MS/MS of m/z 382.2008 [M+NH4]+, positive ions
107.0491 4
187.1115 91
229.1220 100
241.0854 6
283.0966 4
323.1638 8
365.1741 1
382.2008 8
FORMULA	C23H24O4
NAME	cyclofenil
SMILES	C1(=C(c2ccc(OC(C)=O)cc2)c2ccc(OC(C)=O)cc2)CCCCC1
INSTRUMENT	Orbitrap ID-X
COLLISION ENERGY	20% (normalized)
